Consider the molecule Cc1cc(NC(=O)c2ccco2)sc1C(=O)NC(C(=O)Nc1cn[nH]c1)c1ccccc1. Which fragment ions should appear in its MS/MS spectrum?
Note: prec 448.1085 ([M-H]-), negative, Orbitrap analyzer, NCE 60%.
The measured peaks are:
abundant [> 30 %]	67.0185, 206.0282, 138.0017, 108.0201
less abundant [5–30 %]	111.0145, 110.0067, 49.0079
low abundance [≤ 5 %]	82.9957, 41.0028, 126.9856, 162.0379, 41.9981
